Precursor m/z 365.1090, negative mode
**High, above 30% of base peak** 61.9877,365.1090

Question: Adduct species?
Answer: [M+HCOO]-
Question: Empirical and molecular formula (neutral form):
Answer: C18H16N4S
Question: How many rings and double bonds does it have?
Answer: 13
Question: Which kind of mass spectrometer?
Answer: Orbitrap ID-X
Question: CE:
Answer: NCE 20
